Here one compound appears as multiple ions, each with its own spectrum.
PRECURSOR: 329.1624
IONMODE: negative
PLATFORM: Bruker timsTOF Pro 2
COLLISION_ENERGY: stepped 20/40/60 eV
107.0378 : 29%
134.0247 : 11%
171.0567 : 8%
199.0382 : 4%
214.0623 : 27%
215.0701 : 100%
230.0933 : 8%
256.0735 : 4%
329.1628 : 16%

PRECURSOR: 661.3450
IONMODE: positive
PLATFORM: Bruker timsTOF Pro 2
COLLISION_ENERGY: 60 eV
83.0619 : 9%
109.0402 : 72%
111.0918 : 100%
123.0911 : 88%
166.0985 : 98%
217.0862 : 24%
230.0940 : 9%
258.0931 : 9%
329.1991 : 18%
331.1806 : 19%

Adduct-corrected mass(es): 330.1697 from 329.1624 as [M-H]-, 330.1689 from 661.3450 as [2M+H]+.
Formula: C17H22N4O3
Fragments: from the [2M+H]+ precursor, 230.0940 C12H12N3O2+, 123.0911 C7H11N2+, 109.0402 C5H5N2O+, 83.0619 C4H7N2+
Smiles: CC(C)CNC(=O)COc1ccc(NC(=O)c2cnn(C)c2)cc1
